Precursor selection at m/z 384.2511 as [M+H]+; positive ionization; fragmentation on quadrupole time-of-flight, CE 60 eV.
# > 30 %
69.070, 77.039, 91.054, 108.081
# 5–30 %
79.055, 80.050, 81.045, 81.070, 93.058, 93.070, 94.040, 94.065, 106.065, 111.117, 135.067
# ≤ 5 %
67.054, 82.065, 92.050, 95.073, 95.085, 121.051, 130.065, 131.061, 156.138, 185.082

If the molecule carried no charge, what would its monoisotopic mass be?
383.2434
Formulas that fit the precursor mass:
C20H29N7O (+1.2 ppm), C16H34FN3O6 (+1.7 ppm), C14H31F2N7O3 (-4.8 ppm), C22H38ClNS (+6.5 ppm); 36 CHNOPSFCl formulas within 10 ppm
State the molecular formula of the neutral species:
C20H29N7O
Give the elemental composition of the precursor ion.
C20H30N7O+
Molecular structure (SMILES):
CC1(C(=O)NC2CC3(C2)CC(Nc2ccc4nnnn4n2)C3)CCCCCC1
Name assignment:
1-methyl-N-[6-({[1,2,3,4]tetrazolo[1,5-b]pyridazin-6-yl}amino)spiro[3.3]heptan-2-yl]cycloheptane-1-carboxamide
